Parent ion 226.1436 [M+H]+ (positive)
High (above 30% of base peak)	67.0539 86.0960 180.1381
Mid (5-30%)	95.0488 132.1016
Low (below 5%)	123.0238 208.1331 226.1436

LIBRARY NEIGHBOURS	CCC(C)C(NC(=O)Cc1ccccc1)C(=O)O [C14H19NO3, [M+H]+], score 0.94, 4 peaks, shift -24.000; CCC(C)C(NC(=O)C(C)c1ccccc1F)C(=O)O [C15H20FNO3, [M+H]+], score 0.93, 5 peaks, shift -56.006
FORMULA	C12H19NO3
FRAGMENTS	180.1381 C11H18NO+; 132.1016 C6H14NO2+; 95.0488 C6H7O+; 86.0960 C5H12N+; 67.0539 C5H7+
NEUTRAL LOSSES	CH2O2 (formic acid (or H2O + CO)) to 180.1381
NAME	2-(Cyclopent-3-ene-1-carboxamido)-3,3-dimethylbutanoic acid
SMILES	CC(C)(C)C(NC(=O)C1CC=CC1)C(=O)O
INSTRUMENT	Orbitrap ID-X
COLLISION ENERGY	NCE 20%
